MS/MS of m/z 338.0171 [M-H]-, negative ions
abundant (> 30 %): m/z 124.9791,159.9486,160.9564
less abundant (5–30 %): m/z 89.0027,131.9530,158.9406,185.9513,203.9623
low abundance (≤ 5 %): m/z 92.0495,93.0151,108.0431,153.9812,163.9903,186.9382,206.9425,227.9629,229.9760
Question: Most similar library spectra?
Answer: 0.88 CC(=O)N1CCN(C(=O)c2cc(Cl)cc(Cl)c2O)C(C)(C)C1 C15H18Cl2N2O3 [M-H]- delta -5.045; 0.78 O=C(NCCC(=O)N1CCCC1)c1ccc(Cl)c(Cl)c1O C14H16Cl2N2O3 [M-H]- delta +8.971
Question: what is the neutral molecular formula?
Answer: C13H13Cl2F2NO3
Question: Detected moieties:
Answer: amide, phenol, alcohol, benzene ring, piperidine, aryl chloride
Question: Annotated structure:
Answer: O=C(c1cc(Cl)cc(Cl)c1O)N1CCC(O)(C(F)F)CC1
Question: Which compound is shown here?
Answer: 1-(3,5-dichloro-2-hydroxybenzoyl)-4-(difluoromethyl)piperidin-4-ol
Question: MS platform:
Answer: Bruker timsTOF Pro 2
Question: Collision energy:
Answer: 60 eV
Question: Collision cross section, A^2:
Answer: 176.6
